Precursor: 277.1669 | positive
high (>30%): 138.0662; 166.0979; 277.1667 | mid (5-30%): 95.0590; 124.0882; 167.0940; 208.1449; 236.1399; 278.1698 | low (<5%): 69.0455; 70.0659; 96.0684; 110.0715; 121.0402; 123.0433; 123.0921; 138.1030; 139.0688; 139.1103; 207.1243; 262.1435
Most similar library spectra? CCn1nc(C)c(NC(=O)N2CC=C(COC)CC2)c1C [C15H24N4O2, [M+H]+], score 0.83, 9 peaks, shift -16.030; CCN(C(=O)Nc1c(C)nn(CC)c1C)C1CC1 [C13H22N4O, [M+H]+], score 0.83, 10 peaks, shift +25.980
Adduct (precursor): [M+H]+
Which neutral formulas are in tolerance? C13H25ClN2O2 (-3.0 ppm), C14H20N4O2 (+3.6 ppm), C9H21ClN8 (+6.7 ppm); 10 CHNOPSFCl formulas within 10 ppm
Elemental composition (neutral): C14H20N4O2
Annotated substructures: amide; pyrazole
Propose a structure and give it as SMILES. CCn1nc(C)c(NC(=O)c2cc(C(C)C)on2)c1C
Common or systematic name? N-(1-ethyl-3,5-dimethyl-1H-pyrazol-4-yl)-5-(propan-2-yl)-1,2-oxazole-3-carboxamide
Which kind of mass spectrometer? Bruker timsTOF Pro 2
Energy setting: stepped 20/40/60 eV
CCS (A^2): 173.7
